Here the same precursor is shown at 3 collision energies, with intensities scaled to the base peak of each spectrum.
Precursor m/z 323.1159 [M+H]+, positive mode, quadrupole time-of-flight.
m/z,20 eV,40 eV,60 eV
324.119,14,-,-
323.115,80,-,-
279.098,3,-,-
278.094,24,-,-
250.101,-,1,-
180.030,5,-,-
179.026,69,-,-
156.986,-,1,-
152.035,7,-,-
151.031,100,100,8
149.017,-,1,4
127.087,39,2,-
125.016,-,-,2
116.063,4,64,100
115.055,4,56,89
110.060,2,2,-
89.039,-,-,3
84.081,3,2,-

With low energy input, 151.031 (C9H8Cl+) is the prominent product ion; with high energy input, 116.063 (C9H8+) is.
Fragments	278.094 C15H17ClNO2+; 179.026 C10H8ClO+; 151.031 C9H8Cl+; 127.087 C6H11N2O+; 116.063 C9H8+; 115.055 C9H7+
Formula	C16H19ClN2O3
Smiles	C1N(C(=O)C2(c3cccc(Cl)c3)CC2)CCCC1(O)C(N)=O
